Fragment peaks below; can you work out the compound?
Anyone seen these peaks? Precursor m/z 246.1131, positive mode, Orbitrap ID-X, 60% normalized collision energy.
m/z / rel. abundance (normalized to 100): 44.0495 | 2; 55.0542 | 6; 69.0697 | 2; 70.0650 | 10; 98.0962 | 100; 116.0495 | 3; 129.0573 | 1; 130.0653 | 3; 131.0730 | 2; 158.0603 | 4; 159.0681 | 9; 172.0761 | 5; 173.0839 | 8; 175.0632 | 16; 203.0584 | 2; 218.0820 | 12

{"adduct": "[M]+", "neutral_losses": "C2H4 (ethylene) to 218.0820, C3H6O2 (C3H6O2 (methyl acetate or propionic acid)) to 172.0761, C4H8O2 (C4H8O2) to 158.0603", "formula": "C14H16NO3+", "smiles": "CCOC(=O)C[n+]1cccc2cc(OC)ccc21"}
